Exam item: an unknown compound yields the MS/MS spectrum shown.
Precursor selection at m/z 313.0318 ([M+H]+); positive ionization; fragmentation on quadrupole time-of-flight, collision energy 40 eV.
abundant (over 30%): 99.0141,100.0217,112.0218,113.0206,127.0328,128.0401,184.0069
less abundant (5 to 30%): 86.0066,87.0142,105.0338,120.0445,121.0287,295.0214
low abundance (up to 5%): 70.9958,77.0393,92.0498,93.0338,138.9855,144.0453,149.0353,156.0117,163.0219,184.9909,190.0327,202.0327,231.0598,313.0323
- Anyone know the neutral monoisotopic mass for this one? 312.0238
- Suggest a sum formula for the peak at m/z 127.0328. C5H7N2S+
- How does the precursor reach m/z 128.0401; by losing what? C7H5O4S
- Substructure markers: 105.0338 = benzoyl, 77.0393 = phenyl
- So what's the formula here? C12H12N2O4S2
- From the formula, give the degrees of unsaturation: 8
- Canonical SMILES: c1(S(=O)(=O)NCc2cnc(C)s2)ccc(C(=O)O)cc1
